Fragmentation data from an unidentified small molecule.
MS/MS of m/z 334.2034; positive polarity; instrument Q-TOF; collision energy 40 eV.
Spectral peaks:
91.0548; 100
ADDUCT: [M+H]+
FORMULA: C20H23N5
GROUPS: tertiary amine, nitrile, benzene ring, pyrrolidine
SMILES: CC12CN(Cc3ccccc3)CC1(C)CN(c1cnc(C#N)cn1)C2
